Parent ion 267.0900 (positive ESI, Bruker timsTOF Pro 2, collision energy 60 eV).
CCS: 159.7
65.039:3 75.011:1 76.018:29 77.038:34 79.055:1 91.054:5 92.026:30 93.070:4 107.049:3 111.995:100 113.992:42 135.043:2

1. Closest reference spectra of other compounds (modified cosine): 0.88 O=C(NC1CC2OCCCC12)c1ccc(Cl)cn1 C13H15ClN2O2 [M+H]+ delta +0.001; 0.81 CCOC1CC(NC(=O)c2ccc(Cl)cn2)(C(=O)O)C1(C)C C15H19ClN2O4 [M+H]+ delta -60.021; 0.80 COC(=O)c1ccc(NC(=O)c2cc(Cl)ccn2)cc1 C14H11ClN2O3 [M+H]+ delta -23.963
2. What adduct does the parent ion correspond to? [M+H-H2O]+
3. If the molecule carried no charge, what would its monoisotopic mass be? 284.0928
4. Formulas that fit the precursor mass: C12H9FN8 (-0.5 ppm), C13H17ClN2O3 (+1.8 ppm), C11H13FN4O4 (+4.2 ppm), C19H12N2O (-5.9 ppm), C12H14F2N4S (+9.0 ppm); 31 CHNOPSFCl formulas within 10 ppm
5. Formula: C13H17ClN2O3
6. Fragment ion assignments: 111.995 C5H3ClN+, 93.070 C7H9+, 91.054 C7H7+, 77.038 C6H5+, 76.018 C5H2N+
7. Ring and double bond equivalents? 6
8. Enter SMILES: CC(C)CC(CNC(=O)c1ccc(Cl)cn1)C(=O)O
9. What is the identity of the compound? 2-{[(5-chloropyridin-2-yl)formamido]methyl}-4-methylpentanoic acid
